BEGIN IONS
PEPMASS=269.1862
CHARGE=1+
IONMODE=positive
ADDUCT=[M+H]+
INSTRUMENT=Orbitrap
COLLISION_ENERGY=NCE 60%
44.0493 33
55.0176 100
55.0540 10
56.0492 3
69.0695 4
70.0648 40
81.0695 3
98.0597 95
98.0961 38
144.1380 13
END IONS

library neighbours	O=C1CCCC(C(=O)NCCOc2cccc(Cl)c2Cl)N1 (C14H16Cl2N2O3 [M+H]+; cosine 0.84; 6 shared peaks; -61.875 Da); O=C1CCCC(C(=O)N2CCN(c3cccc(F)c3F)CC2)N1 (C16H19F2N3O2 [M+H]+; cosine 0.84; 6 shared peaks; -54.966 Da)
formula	C14H24N2O3
fragments	98.0597 C5H8NO+; 70.0648 C4H8N+; 55.0176 C3H3O+
smiles	CCOCC1CCCN(C(=O)C2CCCC(=O)N2)C1
